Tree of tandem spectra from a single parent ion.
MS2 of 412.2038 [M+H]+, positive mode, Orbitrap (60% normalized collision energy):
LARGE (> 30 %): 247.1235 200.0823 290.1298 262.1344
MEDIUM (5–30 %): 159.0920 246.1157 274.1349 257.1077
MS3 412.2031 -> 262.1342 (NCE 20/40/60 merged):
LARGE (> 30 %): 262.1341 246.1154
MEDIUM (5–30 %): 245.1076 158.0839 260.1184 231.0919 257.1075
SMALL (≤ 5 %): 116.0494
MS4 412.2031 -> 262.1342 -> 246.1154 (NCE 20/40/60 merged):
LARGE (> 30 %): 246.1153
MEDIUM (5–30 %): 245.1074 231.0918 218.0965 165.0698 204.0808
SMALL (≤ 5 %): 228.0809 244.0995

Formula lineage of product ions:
C26H26N3O2+ -(C9H10O2)-> C17H16N3+ -(H2N)-> C17H14N2+
Assigned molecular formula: C26H25N3O2
Compound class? Aminoquinolines and derivatives
Structure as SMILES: CCc1ccc(OCc2ccccc2C(=O)Nc2ccc3nc(C)cc(N)c3c2)cc1
